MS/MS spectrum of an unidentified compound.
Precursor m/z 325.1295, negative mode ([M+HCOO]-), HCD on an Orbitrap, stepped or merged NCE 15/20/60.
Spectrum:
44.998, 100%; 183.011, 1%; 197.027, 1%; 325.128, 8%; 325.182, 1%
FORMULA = C15H20O5
CLASS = Prenol lipids / Terpene lactones
GROUPS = lactone, aldehyde, alcohol
SMILES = C=C1C(=O)OC2C1C(O)CC1(C)C(O)CCC(C=O)C21
